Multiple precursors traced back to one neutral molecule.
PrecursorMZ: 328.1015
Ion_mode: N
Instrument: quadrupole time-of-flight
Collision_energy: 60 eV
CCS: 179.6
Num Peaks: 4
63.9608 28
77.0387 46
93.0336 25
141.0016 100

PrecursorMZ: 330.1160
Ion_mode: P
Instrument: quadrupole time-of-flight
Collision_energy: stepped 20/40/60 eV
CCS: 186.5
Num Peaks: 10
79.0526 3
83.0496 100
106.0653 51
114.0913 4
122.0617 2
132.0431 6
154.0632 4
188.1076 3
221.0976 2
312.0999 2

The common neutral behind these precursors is 329.1088 from 328.1015 as [M-H]-, 329.1087 from 330.1160 as [M+H]+.
1. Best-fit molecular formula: C18H19NO3S
2. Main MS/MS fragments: from the [M-H]- precursor, 141.0016 C6H5O2S-, 77.0387 C6H5-, 63.9608 O2S-
3. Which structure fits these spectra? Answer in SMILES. CC1CC1C(=O)Nc1ccccc1CS(=O)(=O)c1ccccc1
